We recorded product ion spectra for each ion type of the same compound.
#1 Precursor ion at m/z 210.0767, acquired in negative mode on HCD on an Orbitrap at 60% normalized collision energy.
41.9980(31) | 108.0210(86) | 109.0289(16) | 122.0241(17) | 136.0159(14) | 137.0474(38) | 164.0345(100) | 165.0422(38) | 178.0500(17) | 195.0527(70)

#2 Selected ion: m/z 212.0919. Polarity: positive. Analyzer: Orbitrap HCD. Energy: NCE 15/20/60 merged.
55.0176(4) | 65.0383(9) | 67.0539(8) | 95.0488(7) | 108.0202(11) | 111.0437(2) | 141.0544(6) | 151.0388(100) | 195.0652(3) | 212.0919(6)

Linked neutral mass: 211.0840 from 210.0767 as [M-H]-, 211.0846 from 212.0919 as [M+H]+
1. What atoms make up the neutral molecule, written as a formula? C10H13NO4
2. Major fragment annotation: from the [M-H]- precursor, 195.0527 C9H9NO4-; 165.0422 C8H7NO3-; 164.0345 C8H6NO3-; 137.0474 C7H7NO2-; 108.0210 C6H4O2-
3. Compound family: Phenols
4. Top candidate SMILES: COc1cc(C(=O)NCCO)ccc1O
5. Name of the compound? Bryonamide B
